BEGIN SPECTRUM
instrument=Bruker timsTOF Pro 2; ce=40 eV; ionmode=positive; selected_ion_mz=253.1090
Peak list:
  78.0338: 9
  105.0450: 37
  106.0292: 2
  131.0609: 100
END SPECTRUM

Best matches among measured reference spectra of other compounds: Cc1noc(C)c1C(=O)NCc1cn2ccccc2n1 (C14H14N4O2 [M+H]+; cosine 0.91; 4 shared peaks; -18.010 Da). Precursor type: [M+H]+. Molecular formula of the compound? C14H12N4O. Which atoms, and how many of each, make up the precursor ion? C14H13N4O+. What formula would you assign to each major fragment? 131.0609 C8H7N2+; 105.0450 C6H5N2+; 78.0338 C5H4N+. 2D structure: O=C(NCc1cn2ccccc2n1)c1ccncc1.
